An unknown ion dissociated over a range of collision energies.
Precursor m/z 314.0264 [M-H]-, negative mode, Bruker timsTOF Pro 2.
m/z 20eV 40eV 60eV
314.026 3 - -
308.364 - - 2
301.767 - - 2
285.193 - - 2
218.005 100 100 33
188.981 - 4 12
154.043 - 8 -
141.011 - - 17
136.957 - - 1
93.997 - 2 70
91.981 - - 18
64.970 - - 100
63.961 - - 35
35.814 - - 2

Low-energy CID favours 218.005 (C8H9ClNO2S-), whereas high-energy CID favours 64.970 (HO2S-).
Question: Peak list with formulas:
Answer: 218.005 C8H9ClNO2S-; 141.011 C7H6ClO-; 93.997 CH4NO2S-; 91.981 CH2NO2S-; 64.970 HO2S-; 63.961 O2S-
Question: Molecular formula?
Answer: C13H14ClNO4S
Question: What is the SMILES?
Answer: CC#CCN(C)S(=O)(=O)c1cc(Cl)c(C)c(C(=O)O)c1
